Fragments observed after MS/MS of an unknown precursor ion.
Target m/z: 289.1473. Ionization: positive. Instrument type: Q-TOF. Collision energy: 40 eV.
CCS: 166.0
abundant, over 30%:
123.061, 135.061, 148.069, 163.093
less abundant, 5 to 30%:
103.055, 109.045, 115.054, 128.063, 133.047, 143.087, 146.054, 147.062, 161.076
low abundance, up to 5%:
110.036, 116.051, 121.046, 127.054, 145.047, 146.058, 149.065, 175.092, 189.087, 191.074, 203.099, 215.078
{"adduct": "[M+H]+", "formula": "C15H17FN4O", "smiles": "Cc1cc(C(NC(=O)c2cn(C)nn2)C2CC2)ccc1F"}
